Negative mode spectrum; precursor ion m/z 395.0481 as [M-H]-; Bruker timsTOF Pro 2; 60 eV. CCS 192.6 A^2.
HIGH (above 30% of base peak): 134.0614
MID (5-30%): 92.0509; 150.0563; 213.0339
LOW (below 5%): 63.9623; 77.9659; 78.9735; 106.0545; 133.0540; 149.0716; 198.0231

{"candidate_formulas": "C17H17ClN2O5S (+1.8 ppm), C14H13ClN6O6 (-7.9 ppm), C11H15ClF2N8S2 (+9.1 ppm); 228 CHNOPSFCl formulas within 10 ppm", "formula": "C17H17ClN2O5S", "groups": "carboxylic acid; amide; sulfonamide; benzene ring; aryl chloride", "smiles": "CC(=O)Nc1ccc(S(=O)(=O)NC(Cc2ccc(Cl)cc2)C(=O)O)cc1"}
